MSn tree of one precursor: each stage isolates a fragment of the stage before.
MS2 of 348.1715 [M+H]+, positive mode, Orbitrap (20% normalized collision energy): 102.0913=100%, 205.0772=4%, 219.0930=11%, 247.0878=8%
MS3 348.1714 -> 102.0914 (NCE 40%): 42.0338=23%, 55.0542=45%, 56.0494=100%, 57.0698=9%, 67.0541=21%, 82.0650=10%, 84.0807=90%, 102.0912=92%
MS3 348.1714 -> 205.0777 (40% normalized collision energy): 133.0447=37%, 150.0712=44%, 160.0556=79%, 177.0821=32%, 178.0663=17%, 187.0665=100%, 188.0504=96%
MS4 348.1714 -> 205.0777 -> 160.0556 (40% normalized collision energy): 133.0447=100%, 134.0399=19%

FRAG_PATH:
C18H23FN3O3+ -(C13H11FN2O2)-> C5H12NO+
C18H23FN3O3+ -(C7H13NO2)-> C11H10FN2O+ -(CH3NO)-> C10H7FN+
{"formula": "C18H22FN3O3", "smiles": "CC(=O)NC(Cc1c[nH]c2cc(F)ccc12)C(=O)N1CCC(CO)C1"}
